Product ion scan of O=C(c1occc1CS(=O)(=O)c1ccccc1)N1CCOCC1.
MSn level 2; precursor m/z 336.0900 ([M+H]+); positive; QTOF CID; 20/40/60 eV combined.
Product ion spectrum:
70.029|21; 81.034|44; 85.053|66; 97.011|37; 109.029|1000; 114.056|81; 125.006|96; 129.070|26; 157.066|41; 185.060|47; 194.082|681; 249.022|80; 336.091|370
